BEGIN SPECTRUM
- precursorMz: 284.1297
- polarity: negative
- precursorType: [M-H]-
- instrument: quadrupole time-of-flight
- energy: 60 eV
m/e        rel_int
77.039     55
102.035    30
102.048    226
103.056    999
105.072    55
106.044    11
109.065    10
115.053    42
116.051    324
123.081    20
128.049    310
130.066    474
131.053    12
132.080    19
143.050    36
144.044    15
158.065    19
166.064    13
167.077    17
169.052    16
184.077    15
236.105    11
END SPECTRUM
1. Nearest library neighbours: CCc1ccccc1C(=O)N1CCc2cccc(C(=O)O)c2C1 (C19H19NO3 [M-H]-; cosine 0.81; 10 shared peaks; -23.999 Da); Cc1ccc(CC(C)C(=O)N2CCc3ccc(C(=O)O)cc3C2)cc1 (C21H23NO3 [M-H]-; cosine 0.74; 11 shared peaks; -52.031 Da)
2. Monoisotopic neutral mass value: 285.1365
3. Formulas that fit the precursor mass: C17H19NO3 (+1.7 ppm), C11H25Cl2N3O (-1.7 ppm), C14H20FNO4 (-2.3 ppm); 23 CHNOPSFCl formulas within 10 ppm
4. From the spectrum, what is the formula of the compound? C17H19NO3
5. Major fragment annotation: 130.066 C9H8N-, 128.049 C9H6N-, 116.051 C8H6N-, 103.056 C8H7-, 102.048 C8H6-
6. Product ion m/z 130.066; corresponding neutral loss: C8H10O3
7. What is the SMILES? O=C(O)c1cccc2c1CN(C(=O)C1CC=CCC1)CC2
